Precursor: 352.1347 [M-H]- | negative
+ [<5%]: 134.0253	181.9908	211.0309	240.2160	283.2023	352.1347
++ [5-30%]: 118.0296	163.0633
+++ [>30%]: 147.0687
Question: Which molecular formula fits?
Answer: C16H23N3O4S
Question: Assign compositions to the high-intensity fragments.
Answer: 147.0687 C9H9NO-; 118.0296 C7H4NO-
Question: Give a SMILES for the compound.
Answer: N1(C)CCN(S(=O)(=O)c2ccc(NC(=O)CC)cc2)C(C)(C)C1=O
Question: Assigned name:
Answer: N-{4-[(2,2,4-trimethyl-3-oxopiperazin-1-yl)sulfonyl]phenyl}propanamide
Question: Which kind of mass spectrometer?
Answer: Bruker timsTOF Pro 2
Question: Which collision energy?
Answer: 40 eV
Question: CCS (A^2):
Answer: 199.2
